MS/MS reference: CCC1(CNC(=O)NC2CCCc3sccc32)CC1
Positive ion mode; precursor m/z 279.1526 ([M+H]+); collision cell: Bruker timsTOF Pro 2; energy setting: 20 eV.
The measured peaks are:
100.1124 18 C6H14N+
137.0425 66 C8H9S+
143.1184 100 C7H15N2O+
279.1527 9 C15H23N2OS+
CCS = 163.8
